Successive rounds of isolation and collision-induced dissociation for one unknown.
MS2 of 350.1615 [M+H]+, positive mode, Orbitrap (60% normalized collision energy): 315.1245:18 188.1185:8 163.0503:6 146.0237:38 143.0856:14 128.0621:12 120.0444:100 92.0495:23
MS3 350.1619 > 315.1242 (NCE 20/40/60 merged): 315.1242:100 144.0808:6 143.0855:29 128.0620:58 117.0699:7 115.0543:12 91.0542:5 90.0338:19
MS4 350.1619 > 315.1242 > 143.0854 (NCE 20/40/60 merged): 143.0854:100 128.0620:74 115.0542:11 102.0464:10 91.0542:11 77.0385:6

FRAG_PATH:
C19H20N5O2+ -(H5NO)-> C19H15N4O+
1. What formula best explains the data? C19H19N5O2
2. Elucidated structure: Cc1cc(C)cc(-c2cc(NC(=O)c3ccc(NC(N)=O)cc3)n[nH]2)c1
3. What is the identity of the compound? 4-(carbamoylamino)-N-[3-(3,5-dimethylphenyl)-1H-pyrazol-5-yl]benzamide
